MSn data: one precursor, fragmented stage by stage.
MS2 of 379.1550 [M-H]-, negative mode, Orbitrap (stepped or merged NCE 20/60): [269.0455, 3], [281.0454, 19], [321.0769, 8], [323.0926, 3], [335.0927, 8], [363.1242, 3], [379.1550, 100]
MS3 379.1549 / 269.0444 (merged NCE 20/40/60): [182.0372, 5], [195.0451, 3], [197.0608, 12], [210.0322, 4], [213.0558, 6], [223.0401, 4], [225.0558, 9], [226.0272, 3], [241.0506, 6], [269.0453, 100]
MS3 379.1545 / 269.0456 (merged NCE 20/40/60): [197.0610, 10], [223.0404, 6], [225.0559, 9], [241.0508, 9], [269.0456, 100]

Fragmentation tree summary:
C23H23O5-, minus C8H14 gives C15H9O5-
C23H23O5-, minus C8H14 gives C15H9O5-
{"formula": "C23H24O5", "np_class": "Shikimates and Phenylpropanoids / Xanthones / Plant xanthones", "smiles": "CC(C)=CCc1c(O)c(CC=C(C)C)c2oc3c(O)cccc3c(=O)c2c1O", "name": "8-Desoxygartanin"}
